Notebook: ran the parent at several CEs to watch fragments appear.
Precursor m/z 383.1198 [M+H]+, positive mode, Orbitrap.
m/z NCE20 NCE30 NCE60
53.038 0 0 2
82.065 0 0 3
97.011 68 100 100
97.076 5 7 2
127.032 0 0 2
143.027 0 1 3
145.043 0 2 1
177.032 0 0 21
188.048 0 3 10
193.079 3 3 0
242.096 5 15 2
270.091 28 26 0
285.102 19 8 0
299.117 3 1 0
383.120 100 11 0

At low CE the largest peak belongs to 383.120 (C16H23N4O3S2+); by high CE, 97.011 (C5H5S+) is largest.
- Key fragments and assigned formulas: 285.102 C11H17N4O3S+, 270.091 C11H16N3O3S+, 242.096 C10H16N3O2S+, 188.048 C6H10N3O2S+, 97.011 C5H5S+
- Which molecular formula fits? C16H22N4O3S2
- 2D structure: CCn1cnc(S(=O)(=O)N2CCC(C(=O)NCc3cccs3)CC2)c1
- What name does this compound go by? 1-[(1-ETHYL-1H-IMIDAZOL-4-YL)SULFONYL]-N-[(THIOPHEN-2-YL)METHYL]PIPERIDINE-4-CARBOXAMIDE
